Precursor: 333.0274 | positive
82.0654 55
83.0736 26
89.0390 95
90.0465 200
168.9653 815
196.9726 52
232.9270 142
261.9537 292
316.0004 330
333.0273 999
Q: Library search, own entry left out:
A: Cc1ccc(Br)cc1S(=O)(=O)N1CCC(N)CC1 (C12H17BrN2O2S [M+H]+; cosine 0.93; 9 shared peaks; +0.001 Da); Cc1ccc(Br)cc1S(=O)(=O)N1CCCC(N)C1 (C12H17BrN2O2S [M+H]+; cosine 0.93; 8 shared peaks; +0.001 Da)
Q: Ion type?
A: [M+H]+
Q: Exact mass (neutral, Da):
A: 332.0194
Q: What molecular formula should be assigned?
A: C12H17BrN2O2S
Q: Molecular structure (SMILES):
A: Cc1ccc(Br)cc1S(=O)(=O)N1CCC(CN)C1
Q: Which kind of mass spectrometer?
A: Bruker timsTOF Pro 2
Q: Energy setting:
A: 20/40/60 eV combined
Q: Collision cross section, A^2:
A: 169.8
